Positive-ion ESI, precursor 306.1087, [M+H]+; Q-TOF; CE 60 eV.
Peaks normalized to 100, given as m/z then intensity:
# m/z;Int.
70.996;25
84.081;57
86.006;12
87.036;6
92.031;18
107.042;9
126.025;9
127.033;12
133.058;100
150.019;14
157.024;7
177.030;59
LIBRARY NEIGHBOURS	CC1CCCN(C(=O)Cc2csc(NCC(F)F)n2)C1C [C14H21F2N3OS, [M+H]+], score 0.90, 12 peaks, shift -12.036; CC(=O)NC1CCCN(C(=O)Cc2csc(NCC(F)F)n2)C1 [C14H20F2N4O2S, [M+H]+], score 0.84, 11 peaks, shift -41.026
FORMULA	C12H17F2N3O2S
FRAGMENTS	177.030 C6H7F2N2S+, 127.033 C5H7N2S+, 126.025 C5H6N2S+, 86.006 C3H4NS+, 84.081 C5H10N+
SMILES	O=C(Cc1csc(NCC(F)F)n1)N1CCCC(O)C1
